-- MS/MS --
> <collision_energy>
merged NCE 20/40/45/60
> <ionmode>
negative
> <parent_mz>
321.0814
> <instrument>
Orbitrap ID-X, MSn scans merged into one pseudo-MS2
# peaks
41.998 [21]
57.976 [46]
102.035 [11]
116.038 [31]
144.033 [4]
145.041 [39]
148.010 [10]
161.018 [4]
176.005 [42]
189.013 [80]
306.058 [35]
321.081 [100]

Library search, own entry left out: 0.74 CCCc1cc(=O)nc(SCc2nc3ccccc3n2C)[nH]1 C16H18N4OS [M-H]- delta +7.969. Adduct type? [M-H]-. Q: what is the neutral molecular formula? C17H14N4OS. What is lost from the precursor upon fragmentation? CH3 (a methyl radical) to 306.058. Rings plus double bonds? 13. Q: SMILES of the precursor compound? Cn1c(CSc2nc(=O)c3ccccc3[nH]2)nc2ccccc21.
